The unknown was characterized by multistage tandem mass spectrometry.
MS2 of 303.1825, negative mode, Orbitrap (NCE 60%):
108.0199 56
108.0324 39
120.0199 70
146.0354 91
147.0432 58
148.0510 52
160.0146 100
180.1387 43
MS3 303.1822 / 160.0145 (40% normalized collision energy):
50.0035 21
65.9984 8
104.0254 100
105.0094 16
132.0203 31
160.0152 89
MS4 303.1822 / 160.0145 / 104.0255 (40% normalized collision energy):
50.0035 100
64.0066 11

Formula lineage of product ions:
C16H23N4O2-, minus C9H21N gives C7H2N3O2-, minus C2O2 gives C5H2N3-
{"adduct": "[M-H]-", "formula": "C16H24N4O2", "smiles": "N(CC(C)C)(CC(C)C)C(=O)c1c(C)nn2cc[nH]c(=O)c12"}
